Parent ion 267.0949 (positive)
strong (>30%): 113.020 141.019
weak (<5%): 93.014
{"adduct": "[M+H]+", "formula": "C13H12F2N2O2", "fragments": "113.020 C6H3F2+", "smiles": "Cc1cc(CN(C)C(=O)c2cc(F)ccc2F)no1", "instrument": "Bruker timsTOF Pro 2", "collision_energy": "60 eV", "ccs": "153.0"}
